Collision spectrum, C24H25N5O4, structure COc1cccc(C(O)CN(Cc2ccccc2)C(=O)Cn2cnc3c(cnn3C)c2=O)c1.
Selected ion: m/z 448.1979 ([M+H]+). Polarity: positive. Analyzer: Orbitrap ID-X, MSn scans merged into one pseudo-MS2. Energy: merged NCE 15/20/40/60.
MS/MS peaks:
51.0229 9
78.0337 9
91.0542 35
133.0508 70
134.0348 17
151.0614 33
163.0614 86
181.0721 29
191.0562 100
240.1383 11
258.1488 8
430.1871 8
